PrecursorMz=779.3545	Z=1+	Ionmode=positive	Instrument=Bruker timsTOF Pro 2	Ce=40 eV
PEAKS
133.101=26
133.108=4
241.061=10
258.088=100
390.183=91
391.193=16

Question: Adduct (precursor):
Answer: [2M+H]+
Question: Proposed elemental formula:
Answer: C23H23N3O3
Question: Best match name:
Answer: 6-oxo-N-{4-[(1-phenylbutyl)carbamoyl]phenyl}-1,6-dihydropyridine-3-carboxamide
Question: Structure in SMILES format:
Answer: CCCC(NC(=O)c1ccc(NC(=O)c2ccc(=O)[nH]c2)cc1)c1ccccc1
